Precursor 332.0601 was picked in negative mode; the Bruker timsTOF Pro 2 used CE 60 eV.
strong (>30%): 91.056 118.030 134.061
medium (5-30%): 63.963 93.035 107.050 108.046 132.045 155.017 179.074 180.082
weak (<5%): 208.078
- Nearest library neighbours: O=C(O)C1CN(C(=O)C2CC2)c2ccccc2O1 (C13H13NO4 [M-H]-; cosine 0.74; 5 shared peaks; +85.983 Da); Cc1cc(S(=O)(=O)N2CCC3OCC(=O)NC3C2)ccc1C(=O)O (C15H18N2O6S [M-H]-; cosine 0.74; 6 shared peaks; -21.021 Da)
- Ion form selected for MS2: [M-H]-
- Calc. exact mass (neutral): 333.0671
- Proposed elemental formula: C16H15NO5S
- Product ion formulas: 134.061 C8H8NO-, 118.030 C7H4NO-, 91.056 C7H7-
- Seeing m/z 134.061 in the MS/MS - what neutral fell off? C8H6O4S
- Identify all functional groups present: carboxylic acid, aniline nitrogen, sulfonamide, benzene ring
- Inferred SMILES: Cc1ccc(S(=O)(=O)N2CCOc3ccccc32)c(C(=O)O)c1
- Chemical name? 2-(3,4-dihydro-2H-1,4-benzoxazine-4-sulfonyl)-5-methylbenzoic acid
